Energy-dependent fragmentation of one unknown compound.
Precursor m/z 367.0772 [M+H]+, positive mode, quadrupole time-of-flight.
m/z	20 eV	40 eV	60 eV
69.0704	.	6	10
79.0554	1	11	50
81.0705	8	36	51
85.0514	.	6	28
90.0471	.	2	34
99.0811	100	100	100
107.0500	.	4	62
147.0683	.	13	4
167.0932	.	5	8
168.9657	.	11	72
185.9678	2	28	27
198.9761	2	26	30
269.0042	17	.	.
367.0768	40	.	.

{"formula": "C15H19BrN4O2", "smiles": "C1CC(Cn2nnnc2COc2ccc(Br)cc2C)CCO1"}
